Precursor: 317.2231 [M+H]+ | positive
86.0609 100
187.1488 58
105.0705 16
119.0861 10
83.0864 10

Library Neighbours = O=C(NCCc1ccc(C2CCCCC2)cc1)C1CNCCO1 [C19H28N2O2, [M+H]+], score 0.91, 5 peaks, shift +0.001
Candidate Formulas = C19H28N2O2 (+2.4 ppm), C14H29ClN6 (+5.1 ppm), C12H25FN8O (+7.2 ppm), C16H32N2O2S (-8.3 ppm); 12 CHNOPSFCl formulas within 10 ppm
Formula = C19H28N2O2
Fragments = 187.1488 C14H19+, 119.0861 C9H11+, 105.0705 C8H9+, 86.0609 C4H8NO+, 83.0864 C6H11+
Groups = amide; secondary amine; benzene ring; morpholine
Smiles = O=C(NCCc1ccc(C2CCCCC2)cc1)C1COCCN1
Instrument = Bruker timsTOF Pro 2
Collision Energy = 40 eV
Ccs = 177.5
